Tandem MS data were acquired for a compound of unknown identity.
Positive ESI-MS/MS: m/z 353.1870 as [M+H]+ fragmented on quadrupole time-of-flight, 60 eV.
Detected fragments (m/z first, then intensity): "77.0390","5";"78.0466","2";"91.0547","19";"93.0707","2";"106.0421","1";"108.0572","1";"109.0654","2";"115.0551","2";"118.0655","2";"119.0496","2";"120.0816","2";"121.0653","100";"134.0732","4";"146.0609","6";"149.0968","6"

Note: [M+H]+ assumed; M = 353.1870 - 1.0073 = 352.1797 Da.
Against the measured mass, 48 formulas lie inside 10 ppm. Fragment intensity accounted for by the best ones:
C18H25FN2O4 -0.3 ppm, 100%
C14H24N8OS +1.0 ppm, 100%
C21H24N2O3 +2.9 ppm, 100%
C16H25ClN6O +5.4 ppm, 100%
Parsimony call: C21H24N2O3 (+2.9 ppm, RDBE 11) beats C18H25FN2O4, which covers the fragments equally but needs more heteroatom kinds.
The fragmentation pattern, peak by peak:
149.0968 C10H13O+, loss of C11H12N2O2
146.0609 C9H8NO+, loss of C12H17NO2
134.0732 C9H10O+, loss of C12H15N2O2
121.0653 C8H9O+, loss of C13H16N2O2
91.0547 C7H7+, loss of C14H18N2O3; benzyl/tropylium
77.0390 C6H5+, loss of C15H20N2O3; phenyl
We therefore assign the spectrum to CCC(NC(=O)c1ccc2c(c1)CCN2C(C)=O)c1ccc(OC)cc1, a compound of formula C21H24N2O3.
